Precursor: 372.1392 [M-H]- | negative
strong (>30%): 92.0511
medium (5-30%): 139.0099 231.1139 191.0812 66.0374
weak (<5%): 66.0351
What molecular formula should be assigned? C19H23N3O3S
Major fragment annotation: 231.1139 C13H15N2O2-, 191.0812 C10H11N2O2-, 139.0099 C6H5NOS-, 92.0511 C6H6N-, 66.0351 C4H4N-
Loss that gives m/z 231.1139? C6H7NOS
Structure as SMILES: O=C(c1cc[nH]c1)N1CCOC2(CCS(=O)(=Nc3ccccc3)CC2)C1
Instrument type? Bruker timsTOF Pro 2
Which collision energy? 60 eV
CCS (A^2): 190.1
